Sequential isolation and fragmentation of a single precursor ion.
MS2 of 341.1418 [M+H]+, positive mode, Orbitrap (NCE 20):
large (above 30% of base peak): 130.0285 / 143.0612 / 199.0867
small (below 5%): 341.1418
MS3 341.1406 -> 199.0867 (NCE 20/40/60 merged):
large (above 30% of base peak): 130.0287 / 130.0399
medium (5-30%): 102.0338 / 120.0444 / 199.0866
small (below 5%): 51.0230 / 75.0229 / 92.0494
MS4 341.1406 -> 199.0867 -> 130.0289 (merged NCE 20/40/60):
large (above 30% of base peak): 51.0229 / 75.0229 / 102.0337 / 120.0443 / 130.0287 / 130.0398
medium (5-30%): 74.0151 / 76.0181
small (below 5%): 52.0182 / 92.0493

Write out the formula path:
C18H18FN4O2+ -(C6H7FN2O)-> C12H11N2O+ -(C4H7N)-> C8H4NO+
FORMULA	C18H17FN4O2
SMILES	CCc1ncnc(OC2CCN(C(=O)c3cccc(C#N)c3)C2)c1F
